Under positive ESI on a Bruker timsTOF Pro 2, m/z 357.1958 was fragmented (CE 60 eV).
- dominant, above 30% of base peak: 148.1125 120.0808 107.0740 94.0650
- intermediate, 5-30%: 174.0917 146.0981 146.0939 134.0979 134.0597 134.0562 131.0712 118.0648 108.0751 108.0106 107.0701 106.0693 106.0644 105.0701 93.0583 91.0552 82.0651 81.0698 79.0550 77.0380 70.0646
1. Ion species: [M+H]+
2. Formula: C16H28N4O3S
3. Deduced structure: CNC(=O)c1ccc(C2CCCCN2CCCNS(C)(=O)=O)n1C
